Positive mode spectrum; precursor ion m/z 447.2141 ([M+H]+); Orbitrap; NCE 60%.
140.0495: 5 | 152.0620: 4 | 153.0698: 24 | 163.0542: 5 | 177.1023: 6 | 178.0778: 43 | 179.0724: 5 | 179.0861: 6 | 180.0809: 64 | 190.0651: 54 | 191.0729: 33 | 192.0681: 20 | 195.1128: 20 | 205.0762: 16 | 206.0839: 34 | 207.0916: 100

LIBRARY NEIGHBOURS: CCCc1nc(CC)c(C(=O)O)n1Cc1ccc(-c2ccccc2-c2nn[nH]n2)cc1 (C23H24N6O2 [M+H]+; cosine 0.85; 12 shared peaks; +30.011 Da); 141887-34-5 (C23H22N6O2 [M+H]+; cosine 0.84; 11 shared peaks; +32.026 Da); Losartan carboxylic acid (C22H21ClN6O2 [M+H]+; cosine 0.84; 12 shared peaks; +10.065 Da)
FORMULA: C24H26N6O3
CLASS: Benzenoids > Benzene and substituted derivatives > Biphenyls and derivatives
GROUPS: carboxylic acid; alcohol; benzene ring; imidazole
SMILES: CCCc1nc(C(C)(C)O)c(C(=O)O)n1Cc1ccc(-c2ccccc2-c2nn[nH]n2)cc1
NAME: Olmesartan
